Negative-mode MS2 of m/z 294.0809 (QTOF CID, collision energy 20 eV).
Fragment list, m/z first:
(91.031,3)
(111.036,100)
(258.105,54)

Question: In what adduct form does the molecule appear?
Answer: [M+Cl]-
Question: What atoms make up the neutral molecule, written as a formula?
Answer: C14H14FN3O
Question: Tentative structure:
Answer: CC(NC(=O)Nc1ccncc1F)c1ccccc1
